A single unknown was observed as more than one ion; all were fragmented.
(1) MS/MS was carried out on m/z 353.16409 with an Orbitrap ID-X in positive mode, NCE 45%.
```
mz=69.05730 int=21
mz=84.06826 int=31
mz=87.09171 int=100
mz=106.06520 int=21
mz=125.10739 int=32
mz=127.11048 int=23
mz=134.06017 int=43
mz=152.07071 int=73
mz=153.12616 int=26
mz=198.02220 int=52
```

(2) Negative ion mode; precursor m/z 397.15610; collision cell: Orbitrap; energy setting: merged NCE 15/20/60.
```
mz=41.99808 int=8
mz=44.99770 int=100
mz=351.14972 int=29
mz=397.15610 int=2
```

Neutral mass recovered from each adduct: 352.1568 from 353.16409 as [M+H]+, 352.1579 from 397.15610 as [M+HCOO]-.
- Deduce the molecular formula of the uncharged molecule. C16H24N4O3S
- Note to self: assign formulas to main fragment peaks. from the [M+H]+ precursor, 198.02220 C8H8NO3S+; 134.06017 C8H8NO+; 125.10739 C7H13N2+; 87.09171 C4H11N2+; 84.06826 C4H8N2+
- Can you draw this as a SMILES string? Cc1ccc(S(=O)(=O)N2CCC(N3CCNCC3)C2)cc1C(N)=O
